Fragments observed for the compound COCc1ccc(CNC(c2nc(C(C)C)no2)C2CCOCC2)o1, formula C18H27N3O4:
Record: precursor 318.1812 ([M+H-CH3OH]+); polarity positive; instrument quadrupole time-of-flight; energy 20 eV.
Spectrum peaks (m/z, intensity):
strong (>30%): m/z 206.1169,318.1828
medium (5-30%): m/z 95.0495,133.0642,177.0919,179.1276
